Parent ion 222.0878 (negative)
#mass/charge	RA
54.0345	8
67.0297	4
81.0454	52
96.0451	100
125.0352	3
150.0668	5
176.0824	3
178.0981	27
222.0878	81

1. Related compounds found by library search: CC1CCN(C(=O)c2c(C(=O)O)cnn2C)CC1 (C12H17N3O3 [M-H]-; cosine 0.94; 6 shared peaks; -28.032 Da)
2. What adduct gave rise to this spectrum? [M-H]-
3. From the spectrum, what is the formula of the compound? C10H13N3O3
4. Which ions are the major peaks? 178.0981 C9H12N3O-; 96.0451 C5H6NO-; 81.0454 C4H5N2-
5. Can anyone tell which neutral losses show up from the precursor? CO2 (carbon dioxide) to 178.0981
6. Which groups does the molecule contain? carboxylic acid; amide; pyrrolidine; pyrazole
7. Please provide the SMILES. Cn1nccc1C(=O)N1CCCC1C(=O)O
8. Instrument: Orbitrap ID-X
9. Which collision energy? NCE 20%
